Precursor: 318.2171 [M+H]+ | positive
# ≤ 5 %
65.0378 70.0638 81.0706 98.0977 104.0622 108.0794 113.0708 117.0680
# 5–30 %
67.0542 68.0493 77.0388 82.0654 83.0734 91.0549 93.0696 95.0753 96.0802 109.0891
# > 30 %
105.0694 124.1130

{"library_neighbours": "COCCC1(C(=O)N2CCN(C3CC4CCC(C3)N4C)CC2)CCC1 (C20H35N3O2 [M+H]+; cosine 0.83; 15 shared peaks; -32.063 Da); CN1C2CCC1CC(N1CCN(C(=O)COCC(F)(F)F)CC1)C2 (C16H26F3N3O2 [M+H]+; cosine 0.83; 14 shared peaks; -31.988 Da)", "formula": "C18H27N3O2", "smiles": "CN1C2CCC1CC(NC(=O)NCc1ccc(CCO)cc1)C2", "name": "1-{[4-(2-hydroxyethyl)phenyl]methyl}-3-{8-methyl-8-azabicyclo[3.2.1]octan-3-yl}urea", "instrument": "Bruker timsTOF Pro 2", "collision_energy": "60 eV", "ccs": "178.1"}
